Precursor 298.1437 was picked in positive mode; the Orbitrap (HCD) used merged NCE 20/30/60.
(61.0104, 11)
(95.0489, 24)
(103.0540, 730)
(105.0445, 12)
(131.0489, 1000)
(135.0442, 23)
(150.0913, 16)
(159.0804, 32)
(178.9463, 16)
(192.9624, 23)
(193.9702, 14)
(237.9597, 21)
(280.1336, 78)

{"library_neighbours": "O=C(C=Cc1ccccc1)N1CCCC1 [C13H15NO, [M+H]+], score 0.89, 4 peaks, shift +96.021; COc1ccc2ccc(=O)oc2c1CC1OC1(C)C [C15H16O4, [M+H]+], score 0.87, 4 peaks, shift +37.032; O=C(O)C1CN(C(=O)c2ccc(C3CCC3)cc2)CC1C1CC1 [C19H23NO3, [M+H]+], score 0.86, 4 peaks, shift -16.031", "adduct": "[M+H]+", "neutral_mass": "297.1365", "formula": "C18H19NO3", "fragments": "280.1336 C18H18NO2+, 159.0804 C11H11O+, 131.0489 C9H7O+, 103.0540 C8H7+", "neutral_losses": "H2O (water) to 280.1336", "groups": "amide; alcohol; methoxy; benzene ring", "name": "(-)-aegeline", "smiles": "COc1ccc(C(O)CNC(=O)C=Cc2ccccc2)cc1", "main_genus": "Aegle"}
